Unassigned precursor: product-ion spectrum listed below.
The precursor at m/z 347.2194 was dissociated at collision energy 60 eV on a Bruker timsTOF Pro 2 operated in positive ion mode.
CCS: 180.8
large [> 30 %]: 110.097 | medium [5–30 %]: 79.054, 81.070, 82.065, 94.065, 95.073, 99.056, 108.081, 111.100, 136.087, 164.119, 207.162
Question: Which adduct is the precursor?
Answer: [M+H]+
Question: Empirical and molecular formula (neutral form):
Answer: C17H26N6O2
Question: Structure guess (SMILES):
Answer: Cc1nc(C)n(CC2CCCN(CCC(=O)Nc3cc(C)on3)C2)n1
